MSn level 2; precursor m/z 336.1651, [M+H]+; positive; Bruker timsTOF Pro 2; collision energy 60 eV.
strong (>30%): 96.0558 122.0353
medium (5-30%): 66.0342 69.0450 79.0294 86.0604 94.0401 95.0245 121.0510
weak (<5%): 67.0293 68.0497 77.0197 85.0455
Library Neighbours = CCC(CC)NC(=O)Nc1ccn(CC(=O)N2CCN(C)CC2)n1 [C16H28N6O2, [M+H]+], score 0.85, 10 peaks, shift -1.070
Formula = C13H20F3N5O2
Smiles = C(C)C(C)(NC(=O)Nc1ccn(CC(=O)N(C)C)n1)C(F)(F)F
